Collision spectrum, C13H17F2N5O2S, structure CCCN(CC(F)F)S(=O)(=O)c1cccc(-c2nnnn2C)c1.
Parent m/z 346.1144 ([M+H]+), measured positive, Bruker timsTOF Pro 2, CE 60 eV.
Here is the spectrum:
mass = 117.0581 | I = 100; mass = 116.0502 | I = 7; mass = 103.0421 | I = 25; mass = 102.0342 | I = 7; mass = 90.0466 | I = 10; mass = 89.0391 | I = 5; mass = 77.0387 | I = 15; mass = 76.0307 | I = 8
Ion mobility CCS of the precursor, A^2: 175.6
